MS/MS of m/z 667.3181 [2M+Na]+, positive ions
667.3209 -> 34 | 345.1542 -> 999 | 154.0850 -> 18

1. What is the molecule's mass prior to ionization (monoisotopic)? 322.1641
2. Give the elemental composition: C15H22N4O4
3. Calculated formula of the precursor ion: C30H44N8NaO8+
4. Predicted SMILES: COC1CN(C(=O)NCc2ncc3c(n2)CCOC3)CC1OC
5. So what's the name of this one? (3R,4S)-3,4-dimethoxy-N-({5H,7H,8H-pyrano[4,3-d]pyrimidin-2-yl}methyl)pyrrolidine-1-carboxamide
6. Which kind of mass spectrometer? Bruker timsTOF Pro 2
7. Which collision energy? stepped 20/40/60 eV
8. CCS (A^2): 248.5
